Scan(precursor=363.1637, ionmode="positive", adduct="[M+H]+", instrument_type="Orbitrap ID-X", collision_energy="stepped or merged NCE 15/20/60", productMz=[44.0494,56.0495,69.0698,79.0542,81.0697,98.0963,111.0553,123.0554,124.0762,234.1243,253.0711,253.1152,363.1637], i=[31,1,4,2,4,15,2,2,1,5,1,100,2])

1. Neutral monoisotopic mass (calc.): 362.1554
2. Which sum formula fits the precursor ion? C18H21F2N4O2+
3. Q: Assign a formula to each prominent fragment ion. 253.1152 C13H15F2N2O+, 98.0963 C6H12N+, 44.0494 C2H6N+
4. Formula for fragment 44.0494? C2H6N+
5. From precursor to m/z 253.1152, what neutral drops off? C5H6N2O
6. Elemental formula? C18H20F2N4O2
7. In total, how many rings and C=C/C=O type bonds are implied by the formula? 10
8. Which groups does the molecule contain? urea; benzene ring; piperidine; pyrimidine; aryl fluoride
9. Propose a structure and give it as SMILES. Cc1cnc(OCC2CCCN(C(=O)Nc3c(F)cccc3F)C2)nc1
10. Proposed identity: N-(2,6-Difluorophenyl)-3-[(5-methylpyrimidin-2-yl)oxymethyl]piperidine-1-carboxamide
